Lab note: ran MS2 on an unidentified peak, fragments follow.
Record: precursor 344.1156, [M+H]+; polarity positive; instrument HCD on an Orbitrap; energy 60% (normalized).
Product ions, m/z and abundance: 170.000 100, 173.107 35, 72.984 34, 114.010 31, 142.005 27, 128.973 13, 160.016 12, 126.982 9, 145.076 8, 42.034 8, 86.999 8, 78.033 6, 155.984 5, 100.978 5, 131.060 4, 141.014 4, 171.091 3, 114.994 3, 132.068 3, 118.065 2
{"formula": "C18H18ClN3O2", "groups": "amide; methoxy; aniline nitrogen; benzene ring; pyridine; aryl chloride", "smiles": "COc1ncc(C(=O)N2CCN(C3CC3)c3ccccc32)cc1Cl"}
